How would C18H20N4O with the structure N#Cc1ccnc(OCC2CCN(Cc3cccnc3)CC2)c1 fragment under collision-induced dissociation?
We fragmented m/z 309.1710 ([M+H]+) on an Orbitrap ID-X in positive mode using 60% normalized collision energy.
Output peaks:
82.0648:30%,
92.0491:26%,
93.0570:13%,
96.0805:22%,
110.0597:84%,
110.0962:38%,
121.0758:23%,
189.1387:100%
